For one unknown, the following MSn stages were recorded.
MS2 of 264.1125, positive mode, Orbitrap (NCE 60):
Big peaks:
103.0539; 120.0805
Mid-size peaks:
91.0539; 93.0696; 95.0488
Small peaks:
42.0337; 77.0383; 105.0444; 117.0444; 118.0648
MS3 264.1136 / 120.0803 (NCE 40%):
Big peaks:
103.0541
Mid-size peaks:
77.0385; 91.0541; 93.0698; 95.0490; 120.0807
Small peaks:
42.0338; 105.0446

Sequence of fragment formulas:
C16H14N3O+, minus C8H4N2O gives C8H10N+
1. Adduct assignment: [M+H-H2O]+
2. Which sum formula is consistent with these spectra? C16H15N3O2
3. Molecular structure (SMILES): N#Cc1ccc(NC(=O)NCC(O)c2ccccc2)cc1
